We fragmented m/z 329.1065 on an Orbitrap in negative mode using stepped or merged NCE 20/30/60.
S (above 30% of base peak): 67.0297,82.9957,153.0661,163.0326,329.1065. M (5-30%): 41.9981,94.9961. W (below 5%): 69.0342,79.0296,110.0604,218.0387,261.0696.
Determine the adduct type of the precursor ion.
[M-H]-
Predicted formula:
C16H18N4O2S
What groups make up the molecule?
amide, thiophene, pyrazole
SMILES:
Cc1noc(C)c1CC(=O)NCC(c1cccs1)n1cccn1
